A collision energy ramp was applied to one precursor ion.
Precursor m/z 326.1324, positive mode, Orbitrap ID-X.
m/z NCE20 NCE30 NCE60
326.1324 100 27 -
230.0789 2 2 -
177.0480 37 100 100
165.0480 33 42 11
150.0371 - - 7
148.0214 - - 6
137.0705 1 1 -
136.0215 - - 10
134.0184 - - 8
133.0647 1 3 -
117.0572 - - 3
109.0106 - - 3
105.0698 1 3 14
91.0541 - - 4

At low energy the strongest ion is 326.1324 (C18H20N3OS+), but at high energy 177.0480 (C9H9N2S+) outgrows it.
1. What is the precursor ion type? [M+H]+
2. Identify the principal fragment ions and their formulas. 177.0480 C9H9N2S+, 165.0480 C8H9N2S+, 105.0698 C8H9+
3. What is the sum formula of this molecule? C18H19N3OS
4. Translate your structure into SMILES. Cn1nc(-c2cccs2)cc1CNC(=O)CCc1ccccc1
